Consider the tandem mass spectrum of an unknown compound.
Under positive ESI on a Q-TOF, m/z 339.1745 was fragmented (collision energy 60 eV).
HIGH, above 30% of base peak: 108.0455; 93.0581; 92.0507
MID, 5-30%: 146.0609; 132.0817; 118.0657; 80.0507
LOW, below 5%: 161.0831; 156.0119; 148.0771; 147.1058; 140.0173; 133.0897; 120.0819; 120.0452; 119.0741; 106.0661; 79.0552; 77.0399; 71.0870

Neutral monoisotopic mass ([M+H]+): 339.1745 - 1.0073 = 338.1672 Da
With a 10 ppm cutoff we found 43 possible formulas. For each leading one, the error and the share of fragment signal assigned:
C17H24ClFN4 -0.4 ppm, 99%
C15H20F2N6O +1.6 ppm, 100%
C17H26N2O3S +2.4 ppm, 100%
C14H22N6O4 -9.0 ppm, 99%
NOTE: C17H26N2O3S and C15H20F2N6O tie on coverage -> reporting C17H26N2O3S (+2.4 ppm, RDBE 6)
How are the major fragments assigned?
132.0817 C9H10N+, loss of C8H17NO3S
93.0581 C6H7N+, loss of C11H20NO3S
92.0507 C6H6N+, loss of C11H21NO3S
80.0507 C5H6N+, loss of C12H21NO3S
77.0399 C6H5+, loss of C11H22N2O3S; phenyl
The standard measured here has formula C17H26N2O3S and structure CCC(CC)C(=O)Nc1ccc(S(=O)(=O)NC2CCCC2)cc1.
